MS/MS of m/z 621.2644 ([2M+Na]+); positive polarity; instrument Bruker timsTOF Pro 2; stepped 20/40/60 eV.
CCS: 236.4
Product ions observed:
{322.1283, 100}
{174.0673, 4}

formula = C15H17N5O2
precursor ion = C30H34N10NaO4+
fragments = 322.1283 C15H17N5NaO2+; 174.0673 C9H8N3O+
smiles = Cc1cc(CN(C)C(=O)c2cnn(C)c2-n2cccc2)no1
